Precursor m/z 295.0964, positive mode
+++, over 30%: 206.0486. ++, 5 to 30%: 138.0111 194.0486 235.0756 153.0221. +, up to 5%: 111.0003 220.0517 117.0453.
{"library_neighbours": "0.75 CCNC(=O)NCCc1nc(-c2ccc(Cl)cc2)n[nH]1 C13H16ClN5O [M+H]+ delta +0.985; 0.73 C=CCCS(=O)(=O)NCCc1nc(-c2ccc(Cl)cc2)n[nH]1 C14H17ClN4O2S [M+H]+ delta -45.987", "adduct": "[M+H]+", "formula": "C13H15ClN4O2", "fragments": "235.0756 C11H12ClN4+; 206.0486 C10H9ClN3+; 194.0486 C9H9ClN3+", "name": "N-{2-[3-(4-chlorophenyl)-1H-1,2,4-triazol-5-yl]ethyl}-2-methoxyacetamide", "smiles": "COCC(=O)NCCc1nc(-c2ccc(Cl)cc2)n[nH]1", "instrument": "Bruker timsTOF Pro 2", "collision_energy": "40 eV", "ccs": "168.9"}
